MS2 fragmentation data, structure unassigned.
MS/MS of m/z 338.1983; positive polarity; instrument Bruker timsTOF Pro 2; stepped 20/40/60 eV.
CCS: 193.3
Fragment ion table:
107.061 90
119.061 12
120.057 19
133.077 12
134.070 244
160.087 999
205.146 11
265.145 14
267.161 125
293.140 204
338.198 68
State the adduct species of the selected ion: [M+H]+. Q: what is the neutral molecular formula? C19H23N5O. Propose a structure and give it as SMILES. c1(NCc2cn3c(C)cc(C)nc3n2)ccc(C(=O)NCC)cc1C. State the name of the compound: 4-[({5,7-dimethylimidazo[1,2-a]pyrimidin-2-yl}methyl)amino]-N-ethyl-3-methylbenzamide.
